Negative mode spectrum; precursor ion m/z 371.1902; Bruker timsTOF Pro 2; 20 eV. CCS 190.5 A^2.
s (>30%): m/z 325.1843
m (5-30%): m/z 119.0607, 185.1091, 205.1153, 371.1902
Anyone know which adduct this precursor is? [M+HCOO]-
Which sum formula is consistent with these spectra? C16H24F2N4O
Identify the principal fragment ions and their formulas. 325.1843 C16H23F2N4O-; 205.1153 C9H15F2N2O-; 119.0607 C7H7N2-
What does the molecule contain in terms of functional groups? urea, pyrazole
Structure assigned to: 1-[2-(4,4-difluorocyclohexyl)ethyl]-3-(4,5,6,7-tetrahydro-1H-indazol-6-yl)urea
Structure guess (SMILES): O=C(NCCC1CCC(F)(F)CC1)NC1CCc2cn[nH]c2C1
